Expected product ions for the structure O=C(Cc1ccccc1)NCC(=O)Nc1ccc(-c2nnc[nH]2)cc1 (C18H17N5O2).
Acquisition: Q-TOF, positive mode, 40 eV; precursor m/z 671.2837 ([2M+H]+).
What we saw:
strong (>30%): 336.1456 [C18H18N5O2+] 176.0708 [C10H10NO2+] 161.0822 [C8H9N4+]
medium (5-30%): 218.1028 [C10H12N5O+] 148.0756 [C9H10NO+] 120.0820 [C8H10N+]
weak (<5%): 91.0550 [C7H7+]
Collision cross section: 256.3
